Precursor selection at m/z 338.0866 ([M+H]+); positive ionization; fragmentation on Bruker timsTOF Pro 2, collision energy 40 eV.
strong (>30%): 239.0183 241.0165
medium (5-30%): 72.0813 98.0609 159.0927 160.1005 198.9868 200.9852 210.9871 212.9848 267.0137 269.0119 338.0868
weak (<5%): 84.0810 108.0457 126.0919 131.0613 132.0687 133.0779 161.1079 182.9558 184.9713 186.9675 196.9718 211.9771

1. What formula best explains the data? C15H20BrN3O
2. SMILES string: O=C(C1CCCN(c2cncc(Br)c2)C1)N1CCCC1
